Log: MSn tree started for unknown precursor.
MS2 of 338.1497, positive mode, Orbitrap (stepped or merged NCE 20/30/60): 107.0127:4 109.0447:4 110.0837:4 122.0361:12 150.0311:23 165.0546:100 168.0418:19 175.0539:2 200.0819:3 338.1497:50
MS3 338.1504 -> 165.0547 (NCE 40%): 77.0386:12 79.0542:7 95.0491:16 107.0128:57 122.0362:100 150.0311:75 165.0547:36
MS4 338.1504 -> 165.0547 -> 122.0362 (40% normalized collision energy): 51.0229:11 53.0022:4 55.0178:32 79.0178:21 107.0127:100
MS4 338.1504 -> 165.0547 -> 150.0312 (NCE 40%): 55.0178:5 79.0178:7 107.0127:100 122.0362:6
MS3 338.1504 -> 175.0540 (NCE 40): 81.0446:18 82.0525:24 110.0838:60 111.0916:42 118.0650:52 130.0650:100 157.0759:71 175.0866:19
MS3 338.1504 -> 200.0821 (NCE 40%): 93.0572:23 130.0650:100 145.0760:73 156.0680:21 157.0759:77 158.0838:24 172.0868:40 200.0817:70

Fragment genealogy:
C19H20N3O3+ -(C10H11N3)-> C9H9O3+ -(C2H3O)-> C7H6O2+
C19H20N3O3+ -(C10H11N3)-> C9H9O3+ -(CH3)-> C8H6O3+
C19H20N3O3+ -(C8H10O2)-> C11H10N3O+
Question: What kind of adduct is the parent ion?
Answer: [M+H]+
Question: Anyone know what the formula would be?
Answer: C19H19N3O3
Question: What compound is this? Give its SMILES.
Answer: COc1cccc(OC)c1C(=O)Nc1cnn(-c2ccccc2)c1C
